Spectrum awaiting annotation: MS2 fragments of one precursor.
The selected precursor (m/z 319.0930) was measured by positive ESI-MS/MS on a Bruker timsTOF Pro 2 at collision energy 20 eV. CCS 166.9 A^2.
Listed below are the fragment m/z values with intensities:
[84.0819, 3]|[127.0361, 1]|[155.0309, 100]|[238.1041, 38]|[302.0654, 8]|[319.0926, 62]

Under [M+H]+, neutral M equals 319.0930 - 1.0073 = 318.0857 Da.
Accurate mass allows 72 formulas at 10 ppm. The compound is C13H16F2N2O3S (+2.4 ppm, 6 rings plus double bonds).
Working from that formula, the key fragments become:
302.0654 C13H14F2NO3S+, loss of ammonia (H3N)
238.1041 C13H14F2NO+, loss of H3NO2S
155.0309 C8H5F2O+, loss of C5H12N2O2S
So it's NS(=O)(=O)C1CCCN(C(=O)c2ccc(C(F)F)cc2)C1, which fits C13H16F2N2O3S.
